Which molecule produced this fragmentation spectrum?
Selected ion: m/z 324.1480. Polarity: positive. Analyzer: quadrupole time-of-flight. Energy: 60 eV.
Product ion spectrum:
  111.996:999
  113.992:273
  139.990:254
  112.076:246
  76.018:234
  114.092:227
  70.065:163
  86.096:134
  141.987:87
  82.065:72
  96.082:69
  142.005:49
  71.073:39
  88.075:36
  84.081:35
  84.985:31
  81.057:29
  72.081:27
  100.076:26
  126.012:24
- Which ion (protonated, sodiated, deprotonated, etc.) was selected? [M+H]+
- Molecular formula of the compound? C16H22ClN3O2
- SMILES: CN1CCOC(CN(CC2CC2)C(=O)c2cncc(Cl)c2)C1
